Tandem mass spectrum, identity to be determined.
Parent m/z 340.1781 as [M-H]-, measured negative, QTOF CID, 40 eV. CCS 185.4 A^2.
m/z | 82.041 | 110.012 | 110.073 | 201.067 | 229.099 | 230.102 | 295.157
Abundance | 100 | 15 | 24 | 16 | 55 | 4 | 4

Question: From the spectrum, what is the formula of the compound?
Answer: C18H23N5O2
Question: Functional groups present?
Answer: amide, tertiary amine, benzene ring, pyrrolidine, pyrazole
Question: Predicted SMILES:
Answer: CCn1nccc1NC(=O)C1CCC(C(N)=O)N1Cc1ccccc1
